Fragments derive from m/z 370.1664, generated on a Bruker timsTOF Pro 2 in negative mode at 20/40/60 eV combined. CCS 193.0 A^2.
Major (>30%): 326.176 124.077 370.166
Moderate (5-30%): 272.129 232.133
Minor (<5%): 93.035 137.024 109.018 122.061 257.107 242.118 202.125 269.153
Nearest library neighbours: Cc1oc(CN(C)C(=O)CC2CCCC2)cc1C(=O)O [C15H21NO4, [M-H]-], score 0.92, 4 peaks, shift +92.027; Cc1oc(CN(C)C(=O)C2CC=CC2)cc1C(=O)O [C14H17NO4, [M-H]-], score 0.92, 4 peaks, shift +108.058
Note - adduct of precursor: [M-H]-
Identify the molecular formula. C21H25NO5
Identify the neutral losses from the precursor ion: CO2 (carbon dioxide) to 326.176
Propose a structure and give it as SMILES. Cc1ccc(C2OCCCC2C(=O)N(C)Cc2cc(C(=O)O)c(C)o2)cc1
